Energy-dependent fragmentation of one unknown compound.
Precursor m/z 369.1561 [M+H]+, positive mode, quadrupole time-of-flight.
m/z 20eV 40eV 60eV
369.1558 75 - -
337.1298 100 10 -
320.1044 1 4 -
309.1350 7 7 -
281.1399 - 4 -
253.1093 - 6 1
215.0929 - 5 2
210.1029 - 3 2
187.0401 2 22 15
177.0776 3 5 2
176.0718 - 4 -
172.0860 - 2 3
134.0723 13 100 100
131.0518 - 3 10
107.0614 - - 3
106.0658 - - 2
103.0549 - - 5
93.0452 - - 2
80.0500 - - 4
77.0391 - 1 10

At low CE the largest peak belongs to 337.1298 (C18H17N4O3+); by high CE, 134.0723 (C7H8N3+) is largest.
FRAGMENTS: 337.1298 C18H17N4O3+; 187.0401 C11H7O3+; 134.0723 C7H8N3+; 77.0391 C6H5+
FORMULA: C19H20N4O4
SMILES: COCc1nc2n(n1)CC(NC(=O)c1ccc(Oc3ccccc3)o1)CC2
